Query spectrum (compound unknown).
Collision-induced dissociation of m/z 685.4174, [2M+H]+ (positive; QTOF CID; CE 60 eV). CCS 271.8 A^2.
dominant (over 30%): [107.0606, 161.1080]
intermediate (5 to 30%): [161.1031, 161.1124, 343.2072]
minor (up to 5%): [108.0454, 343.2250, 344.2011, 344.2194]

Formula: C19H26N4O2
Smiles: CC(C)(C)c1cc(C(=O)N(C)C2CCN(c3ccccn3)CC2)no1
